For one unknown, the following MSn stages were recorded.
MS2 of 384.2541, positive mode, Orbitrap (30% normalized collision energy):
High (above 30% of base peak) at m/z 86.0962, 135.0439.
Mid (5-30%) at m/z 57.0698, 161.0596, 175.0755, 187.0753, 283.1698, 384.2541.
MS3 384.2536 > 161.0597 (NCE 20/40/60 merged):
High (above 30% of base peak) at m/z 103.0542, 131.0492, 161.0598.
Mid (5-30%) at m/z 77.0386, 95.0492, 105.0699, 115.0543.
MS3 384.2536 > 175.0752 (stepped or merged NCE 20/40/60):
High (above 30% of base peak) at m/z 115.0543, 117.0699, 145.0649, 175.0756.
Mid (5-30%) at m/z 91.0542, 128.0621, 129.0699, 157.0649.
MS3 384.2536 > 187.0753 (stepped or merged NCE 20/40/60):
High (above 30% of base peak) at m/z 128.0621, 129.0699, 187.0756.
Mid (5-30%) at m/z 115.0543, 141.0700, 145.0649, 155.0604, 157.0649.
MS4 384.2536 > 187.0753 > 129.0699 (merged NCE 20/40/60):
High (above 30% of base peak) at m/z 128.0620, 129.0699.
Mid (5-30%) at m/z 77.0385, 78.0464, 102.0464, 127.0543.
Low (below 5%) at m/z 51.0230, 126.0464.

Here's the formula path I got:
C24H34NO3+ -(C14H25NO)-> C10H9O2+
C24H34NO3+ -(C13H23NO)-> C11H11O2+
C24H34NO3+ -(C12H23NO)-> C12H11O2+ -(C2H2O2)-> C10H9+
ADDUCT: [M+H]+
FORMULA: C24H33NO3
CLASS: Organoheterocyclic compounds > Benzodioxoles
SMILES: CC(C)CNC(=O)C=CC=CCCCCCCC=Cc1ccc2c(c1)OCO2
NAME: guineensine
REPORTED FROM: Piper longum, Piper nigrum, Piper retrofractum, Piper sarmentosum and others
